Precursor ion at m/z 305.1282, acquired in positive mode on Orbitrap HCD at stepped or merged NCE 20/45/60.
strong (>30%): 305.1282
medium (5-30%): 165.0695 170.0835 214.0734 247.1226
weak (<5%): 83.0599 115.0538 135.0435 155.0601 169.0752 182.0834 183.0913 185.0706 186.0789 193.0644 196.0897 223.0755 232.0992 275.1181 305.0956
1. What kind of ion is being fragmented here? [M+H-H2O]+
2. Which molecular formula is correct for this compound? C19H18N2O3
3. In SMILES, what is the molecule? Cn1ccnc1CC(O)(c1ccccc1)c1ccc2c(c1)OCO2
